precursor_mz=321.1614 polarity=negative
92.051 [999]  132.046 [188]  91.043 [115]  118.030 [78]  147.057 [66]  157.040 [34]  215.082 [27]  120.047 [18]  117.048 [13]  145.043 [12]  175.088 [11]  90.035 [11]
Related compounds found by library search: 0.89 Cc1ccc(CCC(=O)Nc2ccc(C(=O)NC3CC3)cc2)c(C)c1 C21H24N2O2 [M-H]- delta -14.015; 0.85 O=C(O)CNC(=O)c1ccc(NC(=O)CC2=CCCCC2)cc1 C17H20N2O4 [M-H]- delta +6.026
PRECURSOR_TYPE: [M-H]-
Deduce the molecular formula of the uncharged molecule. C20H22N2O2
Label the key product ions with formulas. 157.040 C9H5N2O-, 147.057 C8H7N2O-, 132.046 C8H6NO-, 118.030 C7H4NO-, 92.051 C6H6N-, 91.043 C6H5N-
Proposed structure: Cc1ccc(CCC(=O)Nc2ccc(C(=O)NC3CC3)cc2)cc1
Which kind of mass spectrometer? Bruker timsTOF Pro 2
Which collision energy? 60 eV
CCS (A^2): 195.1
